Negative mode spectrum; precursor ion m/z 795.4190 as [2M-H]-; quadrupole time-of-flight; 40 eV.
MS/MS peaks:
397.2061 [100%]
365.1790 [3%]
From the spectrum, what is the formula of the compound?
C19H28F2N4O3
For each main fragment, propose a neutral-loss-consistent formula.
397.2061 C19H27F2N4O3-, 365.1790 C18H23F2N4O2-
Suggested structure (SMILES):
[nH]1nc(C(=O)NC2CCN(C(=O)CC3(OC)CCC3)CC2CC)cc1C(F)F
